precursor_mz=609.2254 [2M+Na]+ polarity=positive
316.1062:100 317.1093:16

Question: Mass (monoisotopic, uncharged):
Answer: 293.1164
Question: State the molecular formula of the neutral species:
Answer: C17H15N3O2
Question: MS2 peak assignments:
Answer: 316.1062 C17H15N3NaO2+
Question: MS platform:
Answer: Bruker timsTOF Pro 2
Question: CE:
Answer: 20/40/60 eV combined
Question: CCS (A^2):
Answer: 292.2
